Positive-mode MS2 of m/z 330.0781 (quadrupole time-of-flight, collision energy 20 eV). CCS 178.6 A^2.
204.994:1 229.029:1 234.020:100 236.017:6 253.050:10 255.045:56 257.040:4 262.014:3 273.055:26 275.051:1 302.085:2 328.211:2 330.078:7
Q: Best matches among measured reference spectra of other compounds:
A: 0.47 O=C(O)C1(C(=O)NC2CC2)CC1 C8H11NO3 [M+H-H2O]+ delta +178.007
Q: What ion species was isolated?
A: [M+H-NH3]+
Q: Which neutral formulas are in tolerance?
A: C10H12F6N6O (-0.9 ppm), C21H10N6 (+2.0 ppm), C15H17F3N2O2S (+3.1 ppm), C10H18ClF3N6S (+5.6 ppm), C13H17F2N4O3P (-9.4 ppm); 97 CHNOPSFCl formulas within 10 ppm
Q: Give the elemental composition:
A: C15H17F3N2O2S
Q: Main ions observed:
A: 273.055 C13H12F3OS+; 262.014 C10H7F3NO2S+; 255.045 C13H10F3S+; 234.020 C9H7F3NOS+
Q: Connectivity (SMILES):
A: NC(=O)CNC(=O)c1cc(C(F)(F)F)ccc1SC1CCCC1
Q: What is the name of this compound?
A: 2-{[2-(cyclopentylsulfanyl)-5-(trifluoromethyl)phenyl]formamido}acetamide
